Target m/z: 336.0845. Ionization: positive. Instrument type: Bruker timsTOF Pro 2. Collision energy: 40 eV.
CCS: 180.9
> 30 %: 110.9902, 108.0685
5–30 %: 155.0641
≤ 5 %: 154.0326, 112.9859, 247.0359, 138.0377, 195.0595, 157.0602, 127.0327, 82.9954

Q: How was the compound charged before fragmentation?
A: [M+H]+
Q: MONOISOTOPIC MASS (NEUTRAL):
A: 335.0762
Q: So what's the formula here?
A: C15H17N3O2S2
Q: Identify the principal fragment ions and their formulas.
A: 155.0641 C7H11N2S+, 154.0326 C7H8NOS+, 110.9902 C5H3OS+, 108.0685 C6H8N2+
Q: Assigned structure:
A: CSCc1ccnc(NC(=O)C(C)NC(=O)c2cccs2)c1
